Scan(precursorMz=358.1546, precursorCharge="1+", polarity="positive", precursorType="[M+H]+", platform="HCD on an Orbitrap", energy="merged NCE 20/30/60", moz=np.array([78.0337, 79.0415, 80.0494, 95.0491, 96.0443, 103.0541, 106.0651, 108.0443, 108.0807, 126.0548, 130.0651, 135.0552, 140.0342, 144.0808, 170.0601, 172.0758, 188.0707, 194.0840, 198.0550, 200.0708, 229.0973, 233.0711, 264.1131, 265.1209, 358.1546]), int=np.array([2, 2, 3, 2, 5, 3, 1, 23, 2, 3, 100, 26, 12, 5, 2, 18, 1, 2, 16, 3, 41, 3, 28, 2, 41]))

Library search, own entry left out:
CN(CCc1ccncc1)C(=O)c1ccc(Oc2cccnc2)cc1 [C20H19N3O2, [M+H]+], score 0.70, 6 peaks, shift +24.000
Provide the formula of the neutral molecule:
C22H19N3O2
Can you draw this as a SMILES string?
CN(Cc1cc2ccccc2[nH]1)C(=O)c1cnccc1Oc1ccccc1
